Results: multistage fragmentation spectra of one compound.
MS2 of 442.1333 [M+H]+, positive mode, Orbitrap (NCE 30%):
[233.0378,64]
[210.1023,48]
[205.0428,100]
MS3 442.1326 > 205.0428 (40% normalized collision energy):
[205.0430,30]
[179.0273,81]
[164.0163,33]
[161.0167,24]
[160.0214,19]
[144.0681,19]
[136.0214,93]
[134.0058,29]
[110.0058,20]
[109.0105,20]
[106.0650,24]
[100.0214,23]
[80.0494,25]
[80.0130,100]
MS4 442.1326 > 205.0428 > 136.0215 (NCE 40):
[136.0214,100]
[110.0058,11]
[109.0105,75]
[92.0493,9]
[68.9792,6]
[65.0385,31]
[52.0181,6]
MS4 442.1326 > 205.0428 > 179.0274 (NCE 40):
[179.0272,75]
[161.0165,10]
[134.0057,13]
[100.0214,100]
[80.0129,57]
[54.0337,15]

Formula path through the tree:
C24H20N5O2S+ -(C14H11N3O)-> C10H9N2OS+ -(C2H2)-> C8H7N2OS+
Formula: C24H19N5O2S
Smiles: CC(C(=O)Nc1ccccc1-c1cn2ccccc2n1)n1nc(-c2cccs2)ccc1=O
